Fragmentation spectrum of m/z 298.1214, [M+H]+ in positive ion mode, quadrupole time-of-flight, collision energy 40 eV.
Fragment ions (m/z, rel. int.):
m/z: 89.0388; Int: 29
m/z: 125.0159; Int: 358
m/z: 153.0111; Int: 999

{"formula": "C15H20ClNO3", "smiles": "Cc1cccc(C(=O)NC(CC(C)(C)C)C(=O)O)c1Cl"}
